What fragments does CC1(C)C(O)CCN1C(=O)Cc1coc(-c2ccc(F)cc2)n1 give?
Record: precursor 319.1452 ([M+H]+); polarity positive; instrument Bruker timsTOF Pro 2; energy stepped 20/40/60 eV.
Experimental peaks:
strong (>30%): 319.146 121.045 204.046 221.073 301.135
medium (5-30%): 233.073 176.052 123.025 148.056 101.039 98.097
